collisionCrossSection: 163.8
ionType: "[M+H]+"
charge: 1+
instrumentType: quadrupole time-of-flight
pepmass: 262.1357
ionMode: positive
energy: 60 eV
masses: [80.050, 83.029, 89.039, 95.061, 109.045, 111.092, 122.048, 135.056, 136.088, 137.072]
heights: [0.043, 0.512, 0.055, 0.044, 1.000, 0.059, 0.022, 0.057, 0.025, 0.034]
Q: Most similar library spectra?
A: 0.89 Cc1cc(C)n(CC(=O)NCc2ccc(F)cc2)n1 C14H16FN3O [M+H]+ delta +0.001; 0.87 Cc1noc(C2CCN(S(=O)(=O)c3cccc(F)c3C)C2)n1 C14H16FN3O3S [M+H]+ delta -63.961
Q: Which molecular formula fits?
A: C14H16FN3O
Q: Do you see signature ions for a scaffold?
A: 109.045 = fluorobenzyl
Q: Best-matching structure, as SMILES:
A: c1ccc(CNC(=O)c2c(C)nn(C)c2C)c(F)c1
